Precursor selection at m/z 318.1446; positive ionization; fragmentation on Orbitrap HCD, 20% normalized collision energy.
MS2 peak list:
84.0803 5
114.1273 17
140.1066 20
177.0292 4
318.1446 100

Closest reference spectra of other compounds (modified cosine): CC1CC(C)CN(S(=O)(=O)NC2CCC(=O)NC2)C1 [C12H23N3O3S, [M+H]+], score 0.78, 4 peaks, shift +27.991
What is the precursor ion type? [M+H]+
Exact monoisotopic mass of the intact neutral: 317.1373
Empirical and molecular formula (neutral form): C14H21F2N3OS
Any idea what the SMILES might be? O=C(Cc1csc(NCC(F)F)n1)N1CCCC(C)C1C
